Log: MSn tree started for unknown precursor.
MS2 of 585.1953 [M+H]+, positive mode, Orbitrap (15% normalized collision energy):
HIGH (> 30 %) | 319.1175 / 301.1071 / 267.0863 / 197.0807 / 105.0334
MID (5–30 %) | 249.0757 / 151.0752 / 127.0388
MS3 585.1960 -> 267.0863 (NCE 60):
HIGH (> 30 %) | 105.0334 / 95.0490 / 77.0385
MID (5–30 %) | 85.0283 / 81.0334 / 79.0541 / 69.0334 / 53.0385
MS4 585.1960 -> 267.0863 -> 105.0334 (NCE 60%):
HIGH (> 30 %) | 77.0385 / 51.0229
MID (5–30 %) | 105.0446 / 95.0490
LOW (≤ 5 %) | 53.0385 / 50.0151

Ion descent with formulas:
C30H33O12+ -(C17H18O6)-> C13H15O6+ -(C6H10O5)-> C7H5O+
formula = C30H32O12
class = Lipids and lipid-like molecules > Prenol lipids
smiles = CC12CC(O)C3CC1(OC1OC(COC(=O)c4ccccc4)C(O)C(O)C1O)C3(COC(=O)c1ccccc1)C(=O)O2
name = Benzoylalbiflorin
main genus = Paeonia
